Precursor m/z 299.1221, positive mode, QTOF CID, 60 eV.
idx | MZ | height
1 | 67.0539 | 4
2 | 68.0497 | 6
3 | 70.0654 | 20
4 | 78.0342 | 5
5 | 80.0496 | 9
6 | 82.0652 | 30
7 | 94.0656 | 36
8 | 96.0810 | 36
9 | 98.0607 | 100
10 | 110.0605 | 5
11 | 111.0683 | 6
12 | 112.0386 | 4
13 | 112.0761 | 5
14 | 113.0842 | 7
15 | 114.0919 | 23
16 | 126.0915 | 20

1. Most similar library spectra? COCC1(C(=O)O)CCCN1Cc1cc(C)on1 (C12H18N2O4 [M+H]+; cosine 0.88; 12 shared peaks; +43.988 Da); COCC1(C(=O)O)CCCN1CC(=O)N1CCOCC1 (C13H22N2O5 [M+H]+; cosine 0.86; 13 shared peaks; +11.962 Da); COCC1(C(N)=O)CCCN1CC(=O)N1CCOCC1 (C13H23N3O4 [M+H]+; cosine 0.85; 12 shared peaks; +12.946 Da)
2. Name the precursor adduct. [M+H]+
3. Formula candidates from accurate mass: C12H21F2O4P (+0.9 ppm), C11H17F3N2O4 (+2.6 ppm), C14H22N2OS2 (-8.5 ppm), C10H19FN2O7 (-9.4 ppm); 36 CHNOPSFCl formulas within 10 ppm
4. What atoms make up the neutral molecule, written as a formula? C11H17F3N2O4
5. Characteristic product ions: 70.0654 = pyrrolinium (proline/pyrrolidine immonium)
6. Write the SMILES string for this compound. C(OC)C1(C(=O)O)CCCN1CC(=O)NCC(F)(F)F
7. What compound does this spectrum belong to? 2-(methoxymethyl)-1-{[(2,2,2-trifluoroethyl)carbamoyl]methyl}pyrrolidine-2-carboxylic acid
